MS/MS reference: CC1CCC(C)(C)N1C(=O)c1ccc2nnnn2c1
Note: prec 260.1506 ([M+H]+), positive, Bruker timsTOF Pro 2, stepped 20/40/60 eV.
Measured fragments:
93.045 | 0.29
95.086 | 0.53
97.102 | 0.28
112.113 | 1.00
119.024 | 0.28
121.040 | 0.29
136.052 | 0.20
232.145 | 0.71
